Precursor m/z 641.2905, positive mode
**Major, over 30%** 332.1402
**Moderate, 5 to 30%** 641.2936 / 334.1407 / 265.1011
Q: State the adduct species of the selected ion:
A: [2M+Na]+
Q: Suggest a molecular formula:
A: C15H23N3O2S
Q: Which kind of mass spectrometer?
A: Bruker timsTOF Pro 2
Q: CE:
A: 20 eV
Q: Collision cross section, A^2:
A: 256.1
